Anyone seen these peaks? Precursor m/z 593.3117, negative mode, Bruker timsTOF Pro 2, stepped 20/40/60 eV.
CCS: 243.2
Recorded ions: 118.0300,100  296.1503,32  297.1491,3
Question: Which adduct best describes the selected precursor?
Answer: [2M-H]-
Question: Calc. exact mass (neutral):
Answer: 297.1590
Question: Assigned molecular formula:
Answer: C16H19N5O
Question: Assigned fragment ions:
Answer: 296.1503 C16H18N5O-, 118.0300 C7H4NO-
Question: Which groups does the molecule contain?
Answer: tertiary amine, nitrile, benzene ring, piperidine
Question: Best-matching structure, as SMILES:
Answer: N#Cc1ccc(OCCN2CCCCC2c2nnc[nH]2)cc1
